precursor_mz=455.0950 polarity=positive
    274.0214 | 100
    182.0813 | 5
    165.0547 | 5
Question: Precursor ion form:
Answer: [M+H]+
Question: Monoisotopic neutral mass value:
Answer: 454.0882
Question: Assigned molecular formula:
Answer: C20H18N6O3S2
Question: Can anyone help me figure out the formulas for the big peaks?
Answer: 274.0214 C11H8N5S2+; 182.0813 C9H12NO3+; 165.0547 C9H9O3+
Question: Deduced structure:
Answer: n1nc(C)n2nc(-c3cccc(NC(=S)NC(=O)c4c(OC)cccc4OC)c3)sc12
Question: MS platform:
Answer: Orbitrap ID-X
Question: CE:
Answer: NCE 30%
